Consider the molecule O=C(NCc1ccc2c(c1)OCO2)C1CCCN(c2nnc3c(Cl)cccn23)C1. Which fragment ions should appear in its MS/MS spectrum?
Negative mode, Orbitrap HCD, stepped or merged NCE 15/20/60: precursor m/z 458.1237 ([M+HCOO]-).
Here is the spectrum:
mid-size peaks, 5 to 30%: m/z 202.087
big peaks, over 30%: m/z 412.118 44.998 232.097
